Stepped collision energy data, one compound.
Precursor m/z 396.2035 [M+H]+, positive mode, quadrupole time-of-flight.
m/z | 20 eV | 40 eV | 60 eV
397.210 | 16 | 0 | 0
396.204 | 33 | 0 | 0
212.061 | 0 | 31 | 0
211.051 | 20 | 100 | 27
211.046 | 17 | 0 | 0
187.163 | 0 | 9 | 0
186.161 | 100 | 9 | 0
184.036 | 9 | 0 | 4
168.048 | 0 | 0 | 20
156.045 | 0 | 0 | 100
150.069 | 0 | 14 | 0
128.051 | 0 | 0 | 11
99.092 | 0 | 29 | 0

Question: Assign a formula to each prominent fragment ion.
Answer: 211.051 C12H7N2O2+, 186.161 C9H20N3O+, 99.092 C5H11N2+
Question: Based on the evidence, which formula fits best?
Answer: C21H25N5O3
Question: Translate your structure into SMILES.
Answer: CC(C)NC(=O)CN1CCN(C(=O)c2c[nH]nc2-c2cc3ccccc3o2)CC1
